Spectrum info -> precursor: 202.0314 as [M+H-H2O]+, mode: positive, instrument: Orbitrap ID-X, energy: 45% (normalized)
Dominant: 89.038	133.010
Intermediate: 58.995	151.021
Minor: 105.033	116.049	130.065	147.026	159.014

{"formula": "C11H9NO2S", "groups": "carboxylic acid; benzene ring; thiazole", "smiles": "c1ccccc1-c1sc(C)nc1C(=O)O"}
